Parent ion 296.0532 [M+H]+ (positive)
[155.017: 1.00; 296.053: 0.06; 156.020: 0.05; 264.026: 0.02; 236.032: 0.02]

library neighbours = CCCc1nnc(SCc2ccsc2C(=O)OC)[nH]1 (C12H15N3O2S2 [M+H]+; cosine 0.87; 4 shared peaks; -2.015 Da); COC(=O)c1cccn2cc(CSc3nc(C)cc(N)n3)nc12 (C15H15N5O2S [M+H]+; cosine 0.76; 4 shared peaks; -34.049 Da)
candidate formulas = C12H10F5NS (+1.7 ppm), C12H13N3O2S2 (+3.4 ppm), C10H15FNO4PS (+5.4 ppm), C9H9N7O3S (-9.6 ppm); 59 CHNOPSFCl formulas within 10 ppm
formula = C12H13N3O2S2
precursor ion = C12H14N3O2S2+
smiles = COC(=O)c1cc(CSc2nnc(C3CC3)[nH]2)cs1
instrument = Bruker timsTOF Pro 2
collision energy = 20 eV
